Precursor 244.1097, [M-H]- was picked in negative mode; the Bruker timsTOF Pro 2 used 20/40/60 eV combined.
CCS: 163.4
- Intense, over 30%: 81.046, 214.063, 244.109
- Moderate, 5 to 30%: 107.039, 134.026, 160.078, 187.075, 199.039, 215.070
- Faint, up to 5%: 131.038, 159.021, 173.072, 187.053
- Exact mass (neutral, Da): 245.1164
- Single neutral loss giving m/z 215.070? C2H5
- What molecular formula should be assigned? C13H15N3O2
- Note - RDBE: 8
- Does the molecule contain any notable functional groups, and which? amide, benzene ring, pyrazole
- Elucidated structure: CCOc1cccc(NC(=O)c2cc(C)n[nH]2)c1
- Identified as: N-(3-ethoxyphenyl)-3-methyl-1H-pyrazole-5-carboxamide
